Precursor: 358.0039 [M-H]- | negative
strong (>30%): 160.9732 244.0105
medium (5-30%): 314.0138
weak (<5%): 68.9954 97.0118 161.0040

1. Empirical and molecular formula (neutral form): C11H12F3NO5S2
2. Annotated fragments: 314.0138 C10H11F3NO3S2-; 244.0105 C9H10NO3S2-; 160.9732 C5H5O2S2-
3. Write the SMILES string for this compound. O=S(=O)(c1c(C)csc1C(=O)O)N1CCC(O)(C(F)(F)F)C1
4. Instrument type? Orbitrap ID-X
5. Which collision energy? NCE 20%
